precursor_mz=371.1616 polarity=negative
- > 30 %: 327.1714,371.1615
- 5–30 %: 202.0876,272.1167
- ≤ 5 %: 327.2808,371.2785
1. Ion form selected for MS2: [M-H]-
2. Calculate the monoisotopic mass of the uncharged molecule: 372.1685
3. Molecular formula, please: C20H24N2O5
4. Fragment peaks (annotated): 327.1714 C19H23N2O3-, 272.1167 C15H16N2O3-, 202.0876 C12H12NO2-
5. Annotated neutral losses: CO2 (carbon dioxide) to 327.1714
6. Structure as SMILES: CCCCN1C(=O)c2ccc(C(=O)N3CC(C(=O)O)CCC3C)cc2C1=O
7. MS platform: Bruker timsTOF Pro 2
8. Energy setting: 20 eV
9. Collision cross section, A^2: 201.6
